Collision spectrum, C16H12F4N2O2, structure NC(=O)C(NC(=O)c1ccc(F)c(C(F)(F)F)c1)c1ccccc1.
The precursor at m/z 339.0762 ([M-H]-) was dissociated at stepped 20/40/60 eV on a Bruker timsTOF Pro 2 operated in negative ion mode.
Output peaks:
M/Z | 339.077 | 296.070 | 276.063 | 163.018 | 143.012 | 92.996
I | 19 | 100 | 11 | 72 | 11 | 7
